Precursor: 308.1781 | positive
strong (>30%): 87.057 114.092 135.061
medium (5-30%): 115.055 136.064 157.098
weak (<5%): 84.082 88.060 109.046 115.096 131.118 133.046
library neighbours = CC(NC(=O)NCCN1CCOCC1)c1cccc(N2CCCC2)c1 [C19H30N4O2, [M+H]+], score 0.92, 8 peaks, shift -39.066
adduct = [M+H]+
formula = C16H22FN3O2
fragments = 157.098 C7H13N2O2+; 135.061 C9H8F+; 133.046 C9H6F+; 131.118 C6H15N2O+; 114.092 C6H12NO+; 87.057 C3H7N2O+
diagnostic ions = 109.046 = fluorobenzyl
smiles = O=C(NCCN1CCOCC1)NC1CCc2cc(F)ccc21
instrument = Bruker timsTOF Pro 2
collision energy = 40 eV
ccs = 175.0
